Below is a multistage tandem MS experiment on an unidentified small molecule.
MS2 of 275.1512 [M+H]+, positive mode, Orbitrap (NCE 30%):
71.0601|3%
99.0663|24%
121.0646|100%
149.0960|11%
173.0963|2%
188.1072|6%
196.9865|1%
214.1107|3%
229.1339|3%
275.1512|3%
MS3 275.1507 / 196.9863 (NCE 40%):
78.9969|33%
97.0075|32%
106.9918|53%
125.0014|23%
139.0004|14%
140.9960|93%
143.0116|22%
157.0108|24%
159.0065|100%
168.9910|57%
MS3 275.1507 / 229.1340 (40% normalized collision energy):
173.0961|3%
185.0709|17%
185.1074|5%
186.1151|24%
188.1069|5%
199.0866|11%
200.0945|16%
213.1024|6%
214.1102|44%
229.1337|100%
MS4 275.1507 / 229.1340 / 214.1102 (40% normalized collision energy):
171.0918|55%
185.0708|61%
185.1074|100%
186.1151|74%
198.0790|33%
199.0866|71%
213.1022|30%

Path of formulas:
C14H19N4O2+, minus H2N2O gives C14H17N2O+, minus CH3 gives C13H14N2O+
What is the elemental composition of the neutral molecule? C14H18N4O2
Annotation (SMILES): COc1ccc(CC(C)C(=O)Nc2cn(C)nn2)cc1
